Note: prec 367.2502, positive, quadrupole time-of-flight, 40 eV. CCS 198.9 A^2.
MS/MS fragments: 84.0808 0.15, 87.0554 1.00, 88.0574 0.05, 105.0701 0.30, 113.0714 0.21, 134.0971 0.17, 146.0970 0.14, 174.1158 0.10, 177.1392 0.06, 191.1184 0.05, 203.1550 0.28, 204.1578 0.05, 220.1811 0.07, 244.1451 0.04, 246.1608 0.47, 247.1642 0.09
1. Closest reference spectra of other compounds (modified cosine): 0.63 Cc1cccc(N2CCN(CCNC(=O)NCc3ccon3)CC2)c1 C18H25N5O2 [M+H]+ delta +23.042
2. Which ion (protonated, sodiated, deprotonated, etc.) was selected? [M+H]+
3. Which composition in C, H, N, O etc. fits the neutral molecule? C22H30N4O
4. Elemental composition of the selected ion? C22H31N4O+
5. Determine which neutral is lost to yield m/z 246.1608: C8H11N
6. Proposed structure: Cc1cccc(N2CCN(CCNC(=O)NC(C)c3ccccc3)CC2)c1
7. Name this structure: 3-{2-[4-(3-methylphenyl)piperazin-1-yl]ethyl}-1-(1-phenylethyl)urea
